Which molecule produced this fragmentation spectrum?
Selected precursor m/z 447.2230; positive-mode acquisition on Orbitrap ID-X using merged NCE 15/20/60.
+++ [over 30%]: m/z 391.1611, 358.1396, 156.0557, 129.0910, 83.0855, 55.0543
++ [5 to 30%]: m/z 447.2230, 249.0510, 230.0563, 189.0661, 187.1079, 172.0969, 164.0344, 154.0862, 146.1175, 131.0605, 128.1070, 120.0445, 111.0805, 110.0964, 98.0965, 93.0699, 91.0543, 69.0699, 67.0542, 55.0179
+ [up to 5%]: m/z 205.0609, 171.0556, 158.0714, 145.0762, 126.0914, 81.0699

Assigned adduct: [M+H]+. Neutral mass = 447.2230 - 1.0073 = 446.2157 Da.
Entry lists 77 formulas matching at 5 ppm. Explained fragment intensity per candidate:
C17H31ClN8O4 +0.1 ppm, 89%
C14H33F2N8O2PS +1.0 ppm, 90%
C22H30N4O6 -1.8 ppm, 100%
Scoring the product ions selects C22H30N4O6 (mass error -1.8 ppm, RDBE 10).
Fragment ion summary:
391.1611 C18H23N4O6+, loss of butene (C4H8)
358.1396 C18H20N3O5+, loss of C4H11NO
187.1079 C8H15N2O3+, loss of C14H16N2O3
156.0557 C9H6N3+, loss of C13H25NO6
129.0910 C7H13O2+, loss of C15H18N4O4
83.0855 C6H11+, loss of C16H20N4O6
55.0543 C4H7+, loss of C18H24N4O6
Fragments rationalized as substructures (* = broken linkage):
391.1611 *OC(=O)Nc1ccc(-c2cc(C(=O)NCCCCCCC(=O)NO)no2)cc1
358.1396 *OC(=O)Nc1ccc(-c2cc(C(=O)NCCCCCCC(*)=O)no2)cc1
187.1079 *C(=O)NCCCCCCC(=O)NO
83.0855 *CCCCCC*
Compound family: Benzenoids > Benzene and substituted derivatives > Phenylcarbamic acid esters
Structure: CC(C)(C)OC(=O)Nc1ccc(-c2cc(C(=O)NCCCCCCC(=O)NO)no2)cc1 (C22H30N4O6).
